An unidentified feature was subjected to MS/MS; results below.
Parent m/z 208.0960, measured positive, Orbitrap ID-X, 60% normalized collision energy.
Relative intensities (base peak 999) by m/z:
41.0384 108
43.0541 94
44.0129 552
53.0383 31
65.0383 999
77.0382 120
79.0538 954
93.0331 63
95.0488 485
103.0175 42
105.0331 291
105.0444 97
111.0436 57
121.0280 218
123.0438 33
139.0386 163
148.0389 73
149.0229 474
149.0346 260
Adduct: [M+H]+
Neutral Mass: 207.0895
Precursor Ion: C11H14NO3+
Fragments: 149.0229 C8H5O3+; 105.0331 C7H5O+; 95.0488 C6H7O+; 79.0538 C6H7+; 44.0129 CH2NO+
Formula: C11H13NO3
Smiles: CC(C)NC(=O)c1ccc(C(=O)O)cc1
Name: N-Isopropylterephthalamic acid
